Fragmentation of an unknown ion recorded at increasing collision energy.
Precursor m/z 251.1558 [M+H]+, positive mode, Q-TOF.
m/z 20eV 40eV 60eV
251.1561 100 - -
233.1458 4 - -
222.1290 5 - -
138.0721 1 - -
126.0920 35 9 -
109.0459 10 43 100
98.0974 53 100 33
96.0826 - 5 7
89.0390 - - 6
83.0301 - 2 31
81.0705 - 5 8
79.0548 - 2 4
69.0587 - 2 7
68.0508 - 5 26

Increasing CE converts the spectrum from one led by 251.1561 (C14H20FN2O+) to one led by 109.0459 (C7H6F+).
1. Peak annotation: 126.0920 C7H12NO+; 109.0459 C7H6F+; 98.0974 C6H12N+; 68.0508 C4H6N+
2. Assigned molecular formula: C14H19FN2O
3. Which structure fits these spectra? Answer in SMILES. CCC1(C(=O)NCc2ccc(F)cc2)CCNC1
4. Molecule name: 3-ethyl-N-[(4-fluorophenyl)methyl]pyrrolidine-3-carboxamide
